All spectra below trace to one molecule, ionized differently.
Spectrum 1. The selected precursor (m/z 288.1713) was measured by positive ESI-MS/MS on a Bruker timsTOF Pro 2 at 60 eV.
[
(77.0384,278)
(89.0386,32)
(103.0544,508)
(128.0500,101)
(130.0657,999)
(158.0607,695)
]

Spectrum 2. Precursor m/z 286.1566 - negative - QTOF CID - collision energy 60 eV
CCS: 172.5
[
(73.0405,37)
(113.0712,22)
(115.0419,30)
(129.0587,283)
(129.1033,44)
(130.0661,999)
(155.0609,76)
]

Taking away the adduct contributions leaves 287.1640 from 288.1713 as [M+H]+, 287.1639 from 286.1566 as [M-H]-.
formula	C16H21N3O2
fragments	from the [M-H]- precursor, 155.0609 C10H7N2-, 130.0661 C9H8N-, 129.1033 C6H13N2O-, 129.0587 C9H7N-, 73.0405 C2H5N2O-
smiles	C(NC(=O)c1c(C)[nH]c2ccccc12)C(=O)NC(C)(C)C
name	N-tert-butyl-2-[(2-methyl-1H-indol-3-yl)formamido]acetamide
